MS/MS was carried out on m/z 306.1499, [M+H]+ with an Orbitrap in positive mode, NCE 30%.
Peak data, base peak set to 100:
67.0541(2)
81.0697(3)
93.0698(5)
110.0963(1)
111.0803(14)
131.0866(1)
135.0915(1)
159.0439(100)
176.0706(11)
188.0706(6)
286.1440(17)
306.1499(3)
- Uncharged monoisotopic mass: 305.1427
- Formula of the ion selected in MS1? C17H21FNO3+
- m/z 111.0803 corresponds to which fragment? C7H11O+
- Suggest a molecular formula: C17H20FNO3
- How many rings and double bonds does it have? 8
- Annotated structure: Cc1cccc2oc(C(=O)NCC3(CF)CCOCC3)cc12
